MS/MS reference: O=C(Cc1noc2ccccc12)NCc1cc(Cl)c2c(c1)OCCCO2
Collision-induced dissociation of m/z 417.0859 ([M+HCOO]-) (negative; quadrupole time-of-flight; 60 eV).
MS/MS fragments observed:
Dominant [>30%]	118.030 [C7H4NO-] 154.992 [C7H4ClO2-] 174.040 210.034 [C10H9ClNO2-]
Intermediate [5-30%]	92.024 102.035 [C7H4N-] 118.037 132.045 [C8H6NO-]
Minor [<5%]	194.055
CCS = 190.3
